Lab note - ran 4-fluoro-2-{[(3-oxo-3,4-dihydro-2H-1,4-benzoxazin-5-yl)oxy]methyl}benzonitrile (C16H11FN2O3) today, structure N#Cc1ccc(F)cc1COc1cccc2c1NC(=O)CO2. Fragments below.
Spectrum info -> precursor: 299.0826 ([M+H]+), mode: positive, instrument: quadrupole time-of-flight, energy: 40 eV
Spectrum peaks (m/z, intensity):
  107.0296 16 (C7H4F+)
  134.0403 100 (C8H5FN+)
  136.0399 73
  165.0428 27
  174.0708 7
  186.0719 5 (C12H9FN+)
  198.0716 5 (C13H9FN+)
  202.0667 3 (C12H9FNO+)
  226.0683 5 (C14H9FNO+)
Ion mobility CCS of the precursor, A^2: 158.2
